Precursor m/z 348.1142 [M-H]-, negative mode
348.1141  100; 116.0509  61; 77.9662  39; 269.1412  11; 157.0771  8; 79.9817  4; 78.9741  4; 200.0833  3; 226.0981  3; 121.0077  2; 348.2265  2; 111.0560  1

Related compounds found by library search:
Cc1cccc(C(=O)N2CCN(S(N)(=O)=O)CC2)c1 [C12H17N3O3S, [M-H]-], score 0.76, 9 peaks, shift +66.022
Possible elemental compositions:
C15H19N5O3S (+1.8 ppm), C13H26Cl2FNO4 (-2.3 ppm), C9H19ClF3N7O2 (-7.5 ppm), C12H20F5N3OS (-9.3 ppm); 80 CHNOPSFCl formulas within 10 ppm
So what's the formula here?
C15H19N5O3S
Looking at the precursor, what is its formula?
C15H18N5O3S-
MS2 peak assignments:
269.1412 C15H17N4O-, 157.0771 C10H9N2-, 79.9817 H2NO2S-, 78.9741 HNO2S-, 77.9662 NO2S-
Which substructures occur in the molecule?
amide; sulfonamide; benzene ring; piperazine; pyrazole
Tentative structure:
Cc1cc(C(=O)N2CCN(S(N)(=O)=O)CC2)nn1-c1ccccc1
Instrument:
Bruker timsTOF Pro 2
CE:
stepped 20/40/60 eV
Collision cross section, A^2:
185.8
